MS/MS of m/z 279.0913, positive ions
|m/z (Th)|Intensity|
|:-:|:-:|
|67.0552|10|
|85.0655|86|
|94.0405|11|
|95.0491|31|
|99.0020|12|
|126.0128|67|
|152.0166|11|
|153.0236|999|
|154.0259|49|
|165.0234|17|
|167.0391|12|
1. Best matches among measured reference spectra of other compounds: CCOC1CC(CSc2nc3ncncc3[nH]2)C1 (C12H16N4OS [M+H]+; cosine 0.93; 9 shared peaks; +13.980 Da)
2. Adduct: [M+H]+
3. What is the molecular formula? C12H14N4O2S
4. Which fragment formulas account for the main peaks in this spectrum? 153.0236 C5H5N4S+, 95.0491 C6H7O+, 85.0655 C5H9O+
5. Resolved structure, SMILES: COC(=O)CC1(CSc2nc3ncncc3[nH]2)CC1
6. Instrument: Bruker timsTOF Pro 2
7. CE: 40 eV
8. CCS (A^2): 162.6
